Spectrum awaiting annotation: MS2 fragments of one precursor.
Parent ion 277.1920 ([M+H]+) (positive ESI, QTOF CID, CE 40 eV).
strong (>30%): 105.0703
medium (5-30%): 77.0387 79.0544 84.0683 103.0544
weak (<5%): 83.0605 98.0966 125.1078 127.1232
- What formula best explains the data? C16H24N2O2
- Deduced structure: CCC(C(=O)O)N1CCN(Cc2cccc(C)c2)CC1
